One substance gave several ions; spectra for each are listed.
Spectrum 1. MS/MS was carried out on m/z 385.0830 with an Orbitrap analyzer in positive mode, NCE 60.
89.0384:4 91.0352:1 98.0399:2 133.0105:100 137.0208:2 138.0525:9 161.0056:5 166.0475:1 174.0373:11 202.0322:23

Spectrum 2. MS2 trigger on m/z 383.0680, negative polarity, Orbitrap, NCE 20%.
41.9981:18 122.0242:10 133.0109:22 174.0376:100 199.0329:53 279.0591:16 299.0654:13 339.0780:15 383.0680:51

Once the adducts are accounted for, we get 384.0757 from 385.0830 as [M+H]+, 384.0753 from 383.0680 as [M-H]-.
What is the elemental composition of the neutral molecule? C17H15F3N2O3S. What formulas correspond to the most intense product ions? from the [M-H]- precursor, 339.0780 C16H14F3N2OS-; 174.0376 C7H6F2NO2-; 133.0109 C5H3F2O2-; 122.0242 C6H4NO2-; 41.9981 CNO-. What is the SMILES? n1c(C)sc(C(=O)N2CC(C(=O)O)C(C(F)(F)F)C2)c1-c1ccccc1.
